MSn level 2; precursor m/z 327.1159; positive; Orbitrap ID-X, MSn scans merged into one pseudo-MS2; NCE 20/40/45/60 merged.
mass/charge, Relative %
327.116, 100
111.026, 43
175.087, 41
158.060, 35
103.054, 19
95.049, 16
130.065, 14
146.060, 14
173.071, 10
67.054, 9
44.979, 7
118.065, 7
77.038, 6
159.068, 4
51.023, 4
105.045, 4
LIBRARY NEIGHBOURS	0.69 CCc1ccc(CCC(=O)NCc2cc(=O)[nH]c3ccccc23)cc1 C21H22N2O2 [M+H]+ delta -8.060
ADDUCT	[M+H]+
FORMULA	C18H18N2O2S
FRAGMENTS	175.087 C10H11N2O+, 173.071 C10H9N2O+, 158.060 C10H8NO+, 146.060 C9H8NO+, 130.065 C9H8N+, 118.065 C8H8N+, 111.026 C6H7S+, 77.038 C6H5+
SMILES	Cc1ccsc1CCC(=O)NCc1cncc(-c2ccoc2)c1
